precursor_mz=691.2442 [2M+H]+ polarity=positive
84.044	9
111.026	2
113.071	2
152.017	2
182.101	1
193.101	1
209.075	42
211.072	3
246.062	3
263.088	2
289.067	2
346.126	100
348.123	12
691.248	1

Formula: C14H23N3O3S2
Fragments: 346.126 C14H24N3O3S2+; 209.075 C10H13N2OS+; 84.044 C4H6NO+
Rdbe: 5
Smiles: N(CC)(CC)S(=O)(=O)c1ccc(CCNC(=O)N2CCC2)s1
Instrument: Bruker timsTOF Pro 2
Collision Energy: stepped 20/40/60 eV
Ccs: 247.1
